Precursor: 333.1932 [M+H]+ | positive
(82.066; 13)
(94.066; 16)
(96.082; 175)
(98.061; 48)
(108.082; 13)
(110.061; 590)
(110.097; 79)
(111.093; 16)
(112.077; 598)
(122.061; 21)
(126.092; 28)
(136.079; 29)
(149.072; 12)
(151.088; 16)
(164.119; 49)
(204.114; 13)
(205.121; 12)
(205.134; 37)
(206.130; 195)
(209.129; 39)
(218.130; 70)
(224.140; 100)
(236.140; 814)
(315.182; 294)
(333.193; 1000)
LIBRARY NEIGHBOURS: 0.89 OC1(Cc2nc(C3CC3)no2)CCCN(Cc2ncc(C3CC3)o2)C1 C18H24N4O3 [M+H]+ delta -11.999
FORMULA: C17H24N4O3
NEUTRAL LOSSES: H2O (water) to 315.182
GROUPS: alcohol; tertiary amine; piperidine
SMILES: Cc1nc(CN2CCCC(O)(Cc3nc(C4CC4)no3)C2)oc1C
NAME: 3-[(3-cyclopropyl-1,2,4-oxadiazol-5-yl)methyl]-1-[(4,5-dimethyl-1,3-oxazol-2-yl)methyl]piperidin-3-ol
INSTRUMENT: Bruker timsTOF Pro 2
COLLISION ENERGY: 20/40/60 eV combined
CCS: 182.0
